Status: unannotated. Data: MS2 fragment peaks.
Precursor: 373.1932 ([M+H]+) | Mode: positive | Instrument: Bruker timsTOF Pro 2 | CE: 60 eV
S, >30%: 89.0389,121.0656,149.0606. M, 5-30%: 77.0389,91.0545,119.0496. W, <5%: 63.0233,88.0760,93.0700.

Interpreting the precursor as [M+H]+ gives M = 373.1932 - 1.0073, i.e. 372.1859 Da.
Accurate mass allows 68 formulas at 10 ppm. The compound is C21H25FN2O3 (+2.7 ppm, 10 rings plus double bonds).
My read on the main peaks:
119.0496 C8H7O+, loss of C13H19FN2O2
91.0545 C7H7+, loss of C14H19FN2O3; benzyl/tropylium
89.0389 C7H5+, loss of C14H21FN2O3
77.0389 C6H5+, loss of C15H21FN2O3; phenyl
Product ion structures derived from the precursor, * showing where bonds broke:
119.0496 *c1cccc(COC)c1
91.0545 *Cc1cccc(*)c1
89.0389 *Cc1cccc(*)c1
These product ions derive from COCc1cccc(C(=O)NCC(c2cccc(F)c2)N2CCOCC2)c1, molecular formula C21H25FN2O3.
